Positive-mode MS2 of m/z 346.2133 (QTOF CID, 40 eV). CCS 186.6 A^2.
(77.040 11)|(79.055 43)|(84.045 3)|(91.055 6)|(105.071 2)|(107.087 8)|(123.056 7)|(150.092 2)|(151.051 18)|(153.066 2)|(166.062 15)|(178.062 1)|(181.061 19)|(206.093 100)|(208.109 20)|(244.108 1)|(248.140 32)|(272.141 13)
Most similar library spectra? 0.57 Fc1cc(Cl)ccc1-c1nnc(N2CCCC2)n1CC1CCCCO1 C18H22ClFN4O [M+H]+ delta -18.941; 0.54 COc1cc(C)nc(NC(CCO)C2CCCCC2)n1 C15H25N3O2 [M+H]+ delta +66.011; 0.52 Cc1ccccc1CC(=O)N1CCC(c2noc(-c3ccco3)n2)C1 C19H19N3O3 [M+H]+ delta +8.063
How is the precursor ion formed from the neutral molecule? [M+H]+
Formula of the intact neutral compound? C19H27N3O3
Propose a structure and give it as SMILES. COCCn1nc(C(=O)N(CC2CC3C=CC2C3)C(C)C)ccc1=O
